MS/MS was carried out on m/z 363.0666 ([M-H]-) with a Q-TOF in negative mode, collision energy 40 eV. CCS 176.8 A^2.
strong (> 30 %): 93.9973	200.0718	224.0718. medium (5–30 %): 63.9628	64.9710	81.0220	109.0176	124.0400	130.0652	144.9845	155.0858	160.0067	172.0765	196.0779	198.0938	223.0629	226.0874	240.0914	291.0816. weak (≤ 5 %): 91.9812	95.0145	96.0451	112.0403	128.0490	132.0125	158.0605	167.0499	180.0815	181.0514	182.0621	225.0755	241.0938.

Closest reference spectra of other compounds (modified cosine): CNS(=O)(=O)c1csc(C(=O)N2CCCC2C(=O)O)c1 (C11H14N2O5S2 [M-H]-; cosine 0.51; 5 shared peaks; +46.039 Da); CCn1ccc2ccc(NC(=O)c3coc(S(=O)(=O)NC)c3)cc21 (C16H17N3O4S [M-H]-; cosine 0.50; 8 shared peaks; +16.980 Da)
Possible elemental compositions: C16H16N2O6S (+2.7 ppm), C16H23Cl2O3P (-6.3 ppm), C12H20Cl2F2N2O4 (-8.1 ppm), C14H21ClF4S2 (+8.1 ppm), C14H15F3N2O4S (+9.4 ppm); 146 CHNOPSFCl formulas within 10 ppm
Suggest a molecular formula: C16H16N2O6S
Top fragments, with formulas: 224.0718 C14H10NO2-, 200.0718 C12H10NO2-, 198.0938 C13H12NO-, 124.0400 C6H6NO2-, 93.9973 CH4NO2S-
Anyone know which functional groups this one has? carboxylic acid, amide, sulfonamide, benzene ring, furan
SMILES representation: CNS(=O)(=O)c1ccc(C(=O)N2Cc3ccccc3CC2C(=O)O)o1
